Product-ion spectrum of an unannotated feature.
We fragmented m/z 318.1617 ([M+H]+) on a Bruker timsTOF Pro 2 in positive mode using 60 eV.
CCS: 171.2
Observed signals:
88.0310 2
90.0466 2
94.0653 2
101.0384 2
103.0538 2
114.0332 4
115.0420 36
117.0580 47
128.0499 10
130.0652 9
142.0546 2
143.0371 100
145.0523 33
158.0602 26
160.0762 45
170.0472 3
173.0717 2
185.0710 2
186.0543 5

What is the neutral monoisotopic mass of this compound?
317.1540
Which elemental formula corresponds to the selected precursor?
C17H21FN3O2+
Exercise: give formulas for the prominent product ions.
160.0762 C10H10NO+, 158.0602 C10H8NO+, 145.0523 C9H7NO+, 143.0371 C9H5NO+, 130.0652 C9H8N+, 128.0499 C9H6N+, 117.0580 C5H8FNO+, 115.0420 C8H5N+
Give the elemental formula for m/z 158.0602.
C10H8NO+
The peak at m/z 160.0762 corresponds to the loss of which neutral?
C7H11FN2O
What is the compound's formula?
C17H20FN3O2
What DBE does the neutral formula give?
9
Present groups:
amide, methoxy, secondary amine, benzene ring, pyridine
SMILES:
COc1cnc2ccccc2c1C(=O)N1CCNCC(C)(F)C1
Can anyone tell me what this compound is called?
4-(6-fluoro-6-methyl-1,4-diazepane-1-carbonyl)-3-methoxyquinoline
